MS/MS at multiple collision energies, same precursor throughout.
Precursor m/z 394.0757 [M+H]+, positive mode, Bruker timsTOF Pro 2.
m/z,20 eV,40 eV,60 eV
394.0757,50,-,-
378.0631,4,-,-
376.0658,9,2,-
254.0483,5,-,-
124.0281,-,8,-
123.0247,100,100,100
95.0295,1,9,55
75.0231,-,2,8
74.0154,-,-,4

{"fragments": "123.0247 C7H4FO+; 95.0295 C6H4F+", "formula": "C21H13ClFN3O2", "smiles": "c1(O)nc2ccccc2nc1-c1cc(Cl)ccc1NC(=O)c1ccc(F)cc1"}
